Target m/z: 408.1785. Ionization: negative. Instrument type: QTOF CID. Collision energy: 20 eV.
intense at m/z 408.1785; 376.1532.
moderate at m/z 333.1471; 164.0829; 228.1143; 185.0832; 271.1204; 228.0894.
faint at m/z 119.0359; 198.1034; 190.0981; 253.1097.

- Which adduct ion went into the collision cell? [M-H]-
- Monoisotopic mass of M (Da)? 409.1862
- What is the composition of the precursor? C20H22N7O3-
- Exercise: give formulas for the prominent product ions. 376.1532 C19H18N7O2-; 228.1143 C13H14N3O-; 228.0894 C11H10N5O-; 185.0832 C10H9N4-; 164.0829 C8H10N3O-
- Propose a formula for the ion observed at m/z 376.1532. C19H18N7O2-
- What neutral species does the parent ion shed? CH4O (methanol) to 376.1532
- Which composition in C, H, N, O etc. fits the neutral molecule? C20H23N7O3
- RDBE: 13
- Structural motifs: amide, methoxy, piperidine, pyrazole
- Top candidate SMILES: n1oc(C2(OC)CCN(C(=O)c3[nH]nc4c3CCCC4)CC2)nc1-c1cnccn1
- Best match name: 3-{4-methoxy-4-[3-(pyrazin-2-yl)-1,2,4-oxadiazol-5-yl]piperidine-1-carbonyl}-4,5,6,7-tetrahydro-2H-indazole
